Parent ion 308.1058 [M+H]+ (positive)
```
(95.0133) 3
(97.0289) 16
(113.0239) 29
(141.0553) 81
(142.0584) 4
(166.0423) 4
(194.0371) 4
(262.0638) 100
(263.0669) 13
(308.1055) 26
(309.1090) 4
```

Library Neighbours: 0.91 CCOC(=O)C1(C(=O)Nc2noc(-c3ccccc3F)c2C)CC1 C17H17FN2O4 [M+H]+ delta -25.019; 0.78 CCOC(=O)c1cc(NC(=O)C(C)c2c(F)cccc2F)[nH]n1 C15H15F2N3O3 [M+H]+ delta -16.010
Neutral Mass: 307.0975
Formula: C16H18ClNO3
Fragments: 262.0638 C14H13ClNO2+; 166.0423 C9H9ClN+; 141.0553 C7H9O3+; 113.0239 C5H5O3+; 97.0289 C5H5O2+
Smiles: CCOC(=O)C1(C(=O)N2CCc3c(Cl)cccc3C2)CC1
Name: ethyl 1-(5-chloro-1,2,3,4-tetrahydroisoquinoline-2-carbonyl)cyclopropane-1-carboxylate
Instrument: Bruker timsTOF Pro 2
Collision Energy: 20 eV
